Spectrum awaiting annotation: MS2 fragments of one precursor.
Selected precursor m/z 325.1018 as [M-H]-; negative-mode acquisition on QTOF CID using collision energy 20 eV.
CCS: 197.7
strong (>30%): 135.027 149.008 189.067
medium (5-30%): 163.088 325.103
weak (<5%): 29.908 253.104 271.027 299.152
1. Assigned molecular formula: C18H18N2O2S
2. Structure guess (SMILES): CCC(=O)Nc1ccc(NC(=O)C2CSc3ccccc32)cc1
3. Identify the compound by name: N-(4-propanamidophenyl)-2,3-dihydro-1-benzothiophene-3-carboxamide
